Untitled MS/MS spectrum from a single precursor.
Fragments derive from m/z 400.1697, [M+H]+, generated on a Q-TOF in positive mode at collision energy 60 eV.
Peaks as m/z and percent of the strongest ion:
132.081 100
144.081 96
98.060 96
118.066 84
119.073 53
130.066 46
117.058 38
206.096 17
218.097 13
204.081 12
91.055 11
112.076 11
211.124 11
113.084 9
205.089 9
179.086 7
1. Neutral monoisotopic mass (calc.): 399.1617
2. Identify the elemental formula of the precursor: C21H26N3O3S+
3. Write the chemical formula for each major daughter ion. 206.096 C15H12N+; 144.081 C10H10N+; 132.081 C9H10N+; 130.066 C9H8N+; 119.073 C8H9N+; 118.066 C8H8N+; 117.058 C8H7N+; 98.060 C5H8NO+
4. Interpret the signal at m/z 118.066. C8H8N+
5. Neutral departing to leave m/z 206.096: C6H14N2O3S
6. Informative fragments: 91.055 = benzyl/tropylium
7. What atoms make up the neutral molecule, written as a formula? C21H25N3O3S
8. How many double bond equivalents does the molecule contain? 11
9. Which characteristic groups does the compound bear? lactam, aniline nitrogen, sulfonamide, benzene ring
10. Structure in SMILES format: c1ccc(S(N)(=O)=O)c(CN2CC(CCN3CCCC3=O)c3ccccc32)c1
